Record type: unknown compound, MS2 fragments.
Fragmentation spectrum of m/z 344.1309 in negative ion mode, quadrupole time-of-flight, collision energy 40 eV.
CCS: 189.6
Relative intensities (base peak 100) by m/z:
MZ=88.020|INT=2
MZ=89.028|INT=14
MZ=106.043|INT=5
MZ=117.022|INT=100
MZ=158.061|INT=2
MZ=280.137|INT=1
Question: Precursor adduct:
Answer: [M-H]-
Question: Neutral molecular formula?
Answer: C19H20FNO4
Question: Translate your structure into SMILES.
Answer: COc1ccccc1CC(C)(C)NC(=O)c1ccc(C(=O)O)cc1F
